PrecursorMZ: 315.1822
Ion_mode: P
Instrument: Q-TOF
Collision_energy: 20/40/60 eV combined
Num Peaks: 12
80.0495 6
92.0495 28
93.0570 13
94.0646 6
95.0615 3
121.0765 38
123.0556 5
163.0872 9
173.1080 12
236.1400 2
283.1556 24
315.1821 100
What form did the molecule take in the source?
[M+H]+
Neutral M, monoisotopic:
314.1743
Q: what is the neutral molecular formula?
C17H22N4O2
What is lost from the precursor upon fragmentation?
CH4O (methanol) to 283.1556
What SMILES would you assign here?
COC1(c2nc(C3CC3)no2)CCN(Cc2ccccn2)CC1
Best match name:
2-{[4-(3-cyclopropyl-1,2,4-oxadiazol-5-yl)-4-methoxypiperidin-1-yl]methyl}pyridine
